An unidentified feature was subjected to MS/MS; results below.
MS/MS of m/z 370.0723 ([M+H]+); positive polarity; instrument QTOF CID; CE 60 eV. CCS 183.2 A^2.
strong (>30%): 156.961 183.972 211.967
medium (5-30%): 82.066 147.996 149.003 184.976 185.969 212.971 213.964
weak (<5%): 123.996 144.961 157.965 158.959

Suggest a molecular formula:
C16H17Cl2N3O3
Any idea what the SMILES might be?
Cc1onc(-c2c(Cl)cccc2Cl)c1C(=O)NCC1CNCC1O
